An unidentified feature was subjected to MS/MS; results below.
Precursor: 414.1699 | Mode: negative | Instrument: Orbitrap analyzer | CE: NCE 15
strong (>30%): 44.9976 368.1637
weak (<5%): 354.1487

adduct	[M+HCOO]-
formula	C17H27N3O4S
smiles	CCN1CCCC1CNC(=O)c1cc(S(=O)(=O)CC)c(N)cc1OC
name	amisulpride
